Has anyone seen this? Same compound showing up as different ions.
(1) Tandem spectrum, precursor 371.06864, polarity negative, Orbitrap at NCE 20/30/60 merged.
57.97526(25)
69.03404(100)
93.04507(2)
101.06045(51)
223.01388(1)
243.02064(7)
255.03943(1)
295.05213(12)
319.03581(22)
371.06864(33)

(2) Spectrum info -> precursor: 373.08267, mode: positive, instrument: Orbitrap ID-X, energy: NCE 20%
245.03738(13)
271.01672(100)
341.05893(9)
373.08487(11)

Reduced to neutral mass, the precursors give 372.0759 from 371.06864 as [M-H]-; 372.0754 from 373.08267 as [M+H]+.
{"formula": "C16H15F3N2O3S", "smiles": "CCC(C(=O)Nc1nc(-c2c(F)cc(F)cc2F)c(C)s1)C(=O)OC"}
